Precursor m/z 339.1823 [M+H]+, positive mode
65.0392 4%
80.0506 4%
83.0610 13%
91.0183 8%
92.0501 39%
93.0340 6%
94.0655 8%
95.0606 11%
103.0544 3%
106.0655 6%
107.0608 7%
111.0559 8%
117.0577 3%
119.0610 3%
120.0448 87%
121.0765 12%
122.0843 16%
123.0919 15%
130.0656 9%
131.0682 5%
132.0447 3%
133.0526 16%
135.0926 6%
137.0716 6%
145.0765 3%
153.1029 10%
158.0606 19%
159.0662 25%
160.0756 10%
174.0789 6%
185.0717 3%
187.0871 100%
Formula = C19H22N4O2
Fragments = 187.0871 C11H11N2O+, 120.0448 C7H6NO+, 92.0501 C6H6N+
Groups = aniline nitrogen; benzene ring; pyrazole
Smiles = Cn1nccc1C1OCCC1CNc1ccc2oc(C3CC3)nc2c1
Instrument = Bruker timsTOF Pro 2
Collision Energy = 60 eV
Ccs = 176.4
